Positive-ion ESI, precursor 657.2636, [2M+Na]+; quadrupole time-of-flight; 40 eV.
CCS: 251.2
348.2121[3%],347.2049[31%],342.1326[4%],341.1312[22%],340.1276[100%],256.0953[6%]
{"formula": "C16H19N3O4", "groups": "amide; benzene ring; morpholine", "smiles": "c1cc(OCC(=O)N2CCOC(c3noc(C)n3)C2)ccc1C", "name": "1-[2-(5-methyl-1,2,4-oxadiazol-3-yl)morpholin-4-yl]-2-(4-methylphenoxy)ethan-1-one"}
